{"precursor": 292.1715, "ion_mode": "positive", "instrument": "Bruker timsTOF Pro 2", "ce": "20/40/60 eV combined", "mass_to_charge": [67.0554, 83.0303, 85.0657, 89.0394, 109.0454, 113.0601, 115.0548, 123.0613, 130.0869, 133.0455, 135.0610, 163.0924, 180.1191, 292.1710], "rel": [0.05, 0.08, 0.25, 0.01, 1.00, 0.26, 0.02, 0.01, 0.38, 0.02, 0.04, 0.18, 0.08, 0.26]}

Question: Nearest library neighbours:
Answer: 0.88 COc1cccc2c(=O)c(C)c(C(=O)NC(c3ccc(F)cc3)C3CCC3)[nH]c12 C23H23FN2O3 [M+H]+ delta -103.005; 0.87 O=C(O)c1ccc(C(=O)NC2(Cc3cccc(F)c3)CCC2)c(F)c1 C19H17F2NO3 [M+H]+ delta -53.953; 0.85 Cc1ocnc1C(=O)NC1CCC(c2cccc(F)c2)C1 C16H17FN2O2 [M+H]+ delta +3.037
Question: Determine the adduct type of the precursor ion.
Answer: [M+H]+
Question: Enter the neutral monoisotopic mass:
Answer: 291.1635
Question: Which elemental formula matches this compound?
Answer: C17H22FNO2
Question: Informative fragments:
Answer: 109.0454 = fluorobenzyl
Question: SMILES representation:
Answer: O=C(NC1(Cc2cccc(F)c2)CCC1)C1CCOCC1
Question: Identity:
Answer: N-{1-[(3-fluorophenyl)methyl]cyclobutyl}oxane-4-carboxamide
